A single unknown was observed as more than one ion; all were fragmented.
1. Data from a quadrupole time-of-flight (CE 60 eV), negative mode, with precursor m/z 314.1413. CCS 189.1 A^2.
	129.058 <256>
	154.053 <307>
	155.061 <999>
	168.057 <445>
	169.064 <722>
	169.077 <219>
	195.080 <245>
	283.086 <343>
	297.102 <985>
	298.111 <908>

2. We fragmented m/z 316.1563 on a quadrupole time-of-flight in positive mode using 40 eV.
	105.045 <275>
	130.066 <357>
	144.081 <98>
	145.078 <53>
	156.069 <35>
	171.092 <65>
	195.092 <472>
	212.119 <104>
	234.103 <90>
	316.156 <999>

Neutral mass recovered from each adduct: 315.1486 from 314.1413 as [M-H]-, 315.1490 from 316.1563 as [M+H]+.
{"formula": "C19H17N5", "fragments": "from the [M+H]+ precursor, 145.078 C9H9N2+, 130.066 C9H8N+", "smiles": "Cc1cc(Nc2ccc3[nH]c(C)cc3c2)nc(-c2ccccn2)n1"}
